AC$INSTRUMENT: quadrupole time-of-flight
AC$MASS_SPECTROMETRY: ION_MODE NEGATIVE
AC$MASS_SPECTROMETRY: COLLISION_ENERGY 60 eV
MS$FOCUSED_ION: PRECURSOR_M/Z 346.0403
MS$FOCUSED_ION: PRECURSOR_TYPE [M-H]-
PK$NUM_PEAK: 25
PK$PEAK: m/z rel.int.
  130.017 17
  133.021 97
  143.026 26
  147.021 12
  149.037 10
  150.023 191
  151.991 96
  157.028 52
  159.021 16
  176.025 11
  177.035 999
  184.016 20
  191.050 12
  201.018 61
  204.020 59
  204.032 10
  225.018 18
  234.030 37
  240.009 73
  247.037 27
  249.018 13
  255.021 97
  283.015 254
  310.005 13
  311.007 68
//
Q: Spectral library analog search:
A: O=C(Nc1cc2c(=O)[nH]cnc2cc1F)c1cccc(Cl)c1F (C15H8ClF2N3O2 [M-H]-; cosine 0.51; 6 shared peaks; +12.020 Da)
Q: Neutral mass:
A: 347.0473
Q: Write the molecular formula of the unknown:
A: C16H11ClFN3O3
Q: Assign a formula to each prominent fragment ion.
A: 151.991 C7H3ClNO-; 133.021 C7H2FN2-
Q: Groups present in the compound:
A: amide; methoxy; benzene ring; pyrimidine; aryl fluoride; aryl chloride
Q: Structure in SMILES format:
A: C(=O)(Nc1cc2c(=O)[nH]cnc2cc1F)c1cc(Cl)ccc1OC
